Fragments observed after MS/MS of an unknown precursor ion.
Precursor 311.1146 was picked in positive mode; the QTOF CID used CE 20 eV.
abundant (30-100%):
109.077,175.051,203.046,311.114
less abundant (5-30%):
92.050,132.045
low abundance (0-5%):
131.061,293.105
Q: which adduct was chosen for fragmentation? [M+H]+. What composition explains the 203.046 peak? C10H7N2O3+. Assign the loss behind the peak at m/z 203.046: C6H8N2. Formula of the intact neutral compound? C16H14N4O3. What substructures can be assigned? amide, benzene ring, pyridine, pyrimidine. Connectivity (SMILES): O=C(Cn1c(=O)[nH]c(=O)c2ccccc21)NCc1ccccn1.
